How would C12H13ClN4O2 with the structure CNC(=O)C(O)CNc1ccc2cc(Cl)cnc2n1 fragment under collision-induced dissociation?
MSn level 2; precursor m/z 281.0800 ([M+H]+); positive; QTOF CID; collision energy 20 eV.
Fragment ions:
strong (>30%): 180.033 222.043 250.038 281.080
medium (5-30%): 102.055
weak (<5%): 192.032 204.033
